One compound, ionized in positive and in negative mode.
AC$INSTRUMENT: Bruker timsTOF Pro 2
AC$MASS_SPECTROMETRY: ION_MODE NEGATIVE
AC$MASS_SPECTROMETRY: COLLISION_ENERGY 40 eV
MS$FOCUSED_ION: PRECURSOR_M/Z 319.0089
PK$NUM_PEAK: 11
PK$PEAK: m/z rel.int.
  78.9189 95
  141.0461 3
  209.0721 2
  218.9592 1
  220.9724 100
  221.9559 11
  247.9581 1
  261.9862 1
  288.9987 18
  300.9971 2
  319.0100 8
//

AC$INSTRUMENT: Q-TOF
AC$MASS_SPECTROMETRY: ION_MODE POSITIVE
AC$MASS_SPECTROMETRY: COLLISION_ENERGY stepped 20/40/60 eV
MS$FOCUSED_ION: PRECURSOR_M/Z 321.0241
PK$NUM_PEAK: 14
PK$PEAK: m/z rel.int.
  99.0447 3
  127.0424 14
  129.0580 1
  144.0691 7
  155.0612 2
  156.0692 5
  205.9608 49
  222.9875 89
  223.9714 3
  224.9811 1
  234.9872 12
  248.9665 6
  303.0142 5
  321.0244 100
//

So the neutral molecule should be 320.0162 from 319.0089 as [M-H]-, 320.0168 from 321.0241 as [M+H]+.
- Give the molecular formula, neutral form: C14H13BrN2O2
- Major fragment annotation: from the [M-H]- precursor, 288.9987 C13H10BrN2O-, 220.9724 C9H6BrN2-, 141.0461 C9H5N2-, 78.9189 Br-
- Predicted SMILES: O=C(Nc1nccc2cc(Br)ccc12)C1CCOC1
